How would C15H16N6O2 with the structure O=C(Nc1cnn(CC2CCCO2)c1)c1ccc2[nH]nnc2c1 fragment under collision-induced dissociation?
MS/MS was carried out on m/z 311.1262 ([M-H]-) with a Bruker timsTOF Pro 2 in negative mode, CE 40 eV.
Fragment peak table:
89.027 33 C6H3N-
90.035 999 C6H4N-
117.033 343
118.041 817 C6H4N3-
145.027 65
199.053 24
239.069 232 C11H7N6O-
311.127 827 C15H15N6O2-
CCS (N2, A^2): 182.1
